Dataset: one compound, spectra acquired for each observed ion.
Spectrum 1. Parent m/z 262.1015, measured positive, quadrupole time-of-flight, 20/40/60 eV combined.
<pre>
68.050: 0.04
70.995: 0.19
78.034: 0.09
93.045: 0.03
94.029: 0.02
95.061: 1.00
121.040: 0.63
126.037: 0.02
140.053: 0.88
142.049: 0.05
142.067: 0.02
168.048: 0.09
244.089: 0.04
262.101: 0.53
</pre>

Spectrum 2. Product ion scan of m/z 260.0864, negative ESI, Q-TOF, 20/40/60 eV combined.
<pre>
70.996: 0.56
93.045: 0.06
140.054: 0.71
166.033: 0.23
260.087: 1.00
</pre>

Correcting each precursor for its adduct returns 261.0942 from 262.1015 as [M+H]+; 261.0937 from 260.0864 as [M-H]-.
{"formula": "C13H15N3OS", "fragments": "from the [M+H]+ precursor, 168.048 C8H10NOS+; 140.053 C7H10NS+; 121.040 C6H5N2O+; 95.061 C5H7N2+; 78.034 C5H4N+", "smiles": "C(C(=O)Nc1cccnc1)c1csc(C(C)C)n1"}
